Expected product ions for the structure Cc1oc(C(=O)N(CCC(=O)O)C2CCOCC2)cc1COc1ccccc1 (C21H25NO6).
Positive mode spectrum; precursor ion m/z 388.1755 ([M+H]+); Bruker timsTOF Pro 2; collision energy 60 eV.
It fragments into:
| m/z | rel. int. |
|---|---|
| 94.042 | 999 |
| 122.037 | 410 |
| 121.029 | 192 |
| 215.071 | 183 |
| 128.062 | 50 |
| 65.039 | 49 |
| 77.039 | 35 |
| 93.034 | 34 |
| 66.047 | 31 |
| 145.066 | 27 |
| 115.054 | 25 |
| 117.070 | 25 |
| 108.057 | 22 |
| 127.054 | 22 |
CCS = 197.4
